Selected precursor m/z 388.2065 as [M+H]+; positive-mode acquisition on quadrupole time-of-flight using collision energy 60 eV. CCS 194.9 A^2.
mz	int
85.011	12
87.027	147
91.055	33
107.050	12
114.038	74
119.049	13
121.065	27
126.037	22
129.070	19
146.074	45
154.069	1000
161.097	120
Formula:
C21H29N3O2S
Functional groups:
amide; methoxy; secondary amine; benzene ring; pyrrolidine; thiazole
Which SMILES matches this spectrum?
COc1ccc(C2CCCN2C(=O)CNC(C)(C)c2nc(C)c(C)s2)cc1
